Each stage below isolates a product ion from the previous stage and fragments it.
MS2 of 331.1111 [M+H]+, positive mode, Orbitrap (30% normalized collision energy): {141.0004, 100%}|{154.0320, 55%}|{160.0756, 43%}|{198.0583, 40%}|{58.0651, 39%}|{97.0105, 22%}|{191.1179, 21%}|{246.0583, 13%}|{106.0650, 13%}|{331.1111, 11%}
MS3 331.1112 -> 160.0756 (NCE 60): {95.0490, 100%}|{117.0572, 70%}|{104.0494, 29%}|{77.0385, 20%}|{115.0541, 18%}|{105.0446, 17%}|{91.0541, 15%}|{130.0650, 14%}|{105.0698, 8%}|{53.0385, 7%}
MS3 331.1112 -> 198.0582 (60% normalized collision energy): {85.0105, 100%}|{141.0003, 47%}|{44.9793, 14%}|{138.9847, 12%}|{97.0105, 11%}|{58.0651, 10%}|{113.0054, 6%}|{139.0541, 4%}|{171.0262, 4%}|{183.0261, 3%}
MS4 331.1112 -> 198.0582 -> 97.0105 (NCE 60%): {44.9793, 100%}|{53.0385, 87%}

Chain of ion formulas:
C17H19N2O3S+ -(C7H9NO2S)-> C10H10NO+
C17H19N2O3S+ -(C8H7NO)-> C9H12NO2S+ -(C4H7NO2)-> C5H5S+
Question: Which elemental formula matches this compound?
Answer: C17H18N2O3S
Question: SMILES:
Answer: CN(Cc1ccsc1C(=O)O)C1CCN(c2ccccc2)C1=O
